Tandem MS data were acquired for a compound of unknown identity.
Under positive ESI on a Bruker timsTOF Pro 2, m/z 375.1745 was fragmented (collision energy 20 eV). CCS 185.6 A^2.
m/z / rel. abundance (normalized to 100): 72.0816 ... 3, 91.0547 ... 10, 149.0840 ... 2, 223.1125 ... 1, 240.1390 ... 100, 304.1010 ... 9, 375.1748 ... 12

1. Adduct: [M+H]+
2. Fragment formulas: 304.1010 C16H18NO3S+, 91.0547 C7H7+
3. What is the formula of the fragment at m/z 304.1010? C16H18NO3S+
4. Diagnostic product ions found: 91.0547 = benzyl/tropylium
5. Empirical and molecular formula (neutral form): C20H26N2O3S
6. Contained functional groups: methoxy, tertiary amine, sulfonamide, benzene ring, pyrrolidine
7. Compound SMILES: COc1ccc(C(CNS(=O)(=O)Cc2ccccc2)N2CCCC2)cc1
